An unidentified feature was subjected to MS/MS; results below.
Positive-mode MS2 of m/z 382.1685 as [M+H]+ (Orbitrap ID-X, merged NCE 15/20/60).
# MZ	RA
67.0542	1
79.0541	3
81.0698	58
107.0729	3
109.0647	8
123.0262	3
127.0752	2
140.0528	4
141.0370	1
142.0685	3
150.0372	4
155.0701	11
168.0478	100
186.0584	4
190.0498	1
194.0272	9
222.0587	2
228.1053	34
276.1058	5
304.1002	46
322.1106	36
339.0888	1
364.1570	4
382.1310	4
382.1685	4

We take [M+H]+, so the intact neutral weighs 382.1685 - 1.0073 = 381.1612 Da.
A 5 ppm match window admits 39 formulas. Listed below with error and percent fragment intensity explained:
C19H27NO5S +0.6 ppm, 100%
C12H27N7O3S2 -1.2 ppm, 94%
C14H28ClN5O3S +2.8 ppm, 95%
C13H28N5O4PS +3.3 ppm, 96%
C12H24FN7O4S +4.6 ppm, 96%
C19H27NO5S is favoured by the fragmentation data (+0.6 ppm; RDBE 7).
Proposed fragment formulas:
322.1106 C16H20NO4S+, loss of C3H8O
304.1002 C16H18NO3S+, loss of C3H10O2
276.1058 C15H18NO2S+, loss of C4H10O3
228.1053 C11H18NO2S+, loss of C8H10O3
194.0272 C9H8NO2S+, loss of C10H20O3
168.0478 C8H10NOS+, loss of C11H18O4
155.0701 C8H11O3+, loss of C11H17NO2S
109.0647 C7H9O+, loss of C12H19NO4S
81.0698 C6H9+, loss of C13H19NO5S
Correct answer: O=C(Nc1sc(C)c(CC)c1C(=O)OC(C)C)C1CCCCC1C(=O)O with formula C19H27NO5S
